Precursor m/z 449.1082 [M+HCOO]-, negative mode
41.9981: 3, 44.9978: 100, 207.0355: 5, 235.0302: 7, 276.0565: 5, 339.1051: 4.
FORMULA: C19H15F3N4O3
INSTRUMENT: Orbitrap ID-X
COLLISION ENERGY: 60% (normalized)
